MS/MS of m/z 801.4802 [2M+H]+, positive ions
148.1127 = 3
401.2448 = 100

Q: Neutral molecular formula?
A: C23H32N2O4
Q: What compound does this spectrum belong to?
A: 4-{3,8-dioxa-11-azaspiro[5.6]dodecane-11-carbonyl}-1-(2,4,6-trimethylphenyl)pyrrolidin-2-one
Q: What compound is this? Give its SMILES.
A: Cc1cc(C)c(N2CC(C(=O)N3CCOCC4(CCOCC4)C3)CC2=O)c(C)c1
Q: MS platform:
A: Bruker timsTOF Pro 2
Q: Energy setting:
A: 40 eV
Q: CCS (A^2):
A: 286.7
